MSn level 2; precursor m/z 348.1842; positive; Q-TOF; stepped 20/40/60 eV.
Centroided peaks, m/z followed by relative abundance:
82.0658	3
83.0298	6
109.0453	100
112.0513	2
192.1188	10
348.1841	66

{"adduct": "[M+H]+", "formula": "C17H22FN5O2", "groups": "amide; tertiary amine; benzene ring; piperidine; aryl fluoride", "smiles": "N(C(=O)Cn1ncn(C)c1=O)C1CCN(Cc2ccc(F)cc2)CC1", "name": "N-{1-[(4-fluorophenyl)methyl]piperidin-4-yl}-2-(4-methyl-5-oxo-4,5-dihydro-1H-1,2,4-triazol-1-yl)acetamide"}
